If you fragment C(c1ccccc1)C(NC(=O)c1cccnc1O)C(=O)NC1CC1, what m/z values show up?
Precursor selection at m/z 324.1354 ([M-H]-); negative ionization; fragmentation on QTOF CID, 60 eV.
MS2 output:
[164.070,21; 150.045,27 C7H6N2O2-; 147.043,39; 137.036,486 C6H5N2O2-; 132.032,44 C7H4N2O-; 121.018,29 C6H3NO2-; 119.025,568 C6H3N2O-; 117.046,53 C7H5N2-; 116.057,47; 116.052,111 C8H6N-; 116.049,48; 103.055,73 C8H7-; 94.030,999 C5H4NO-; 93.023,666 C5H3NO-; 92.015,53 C5H2NO-; 91.031,84 C5H3N2-]
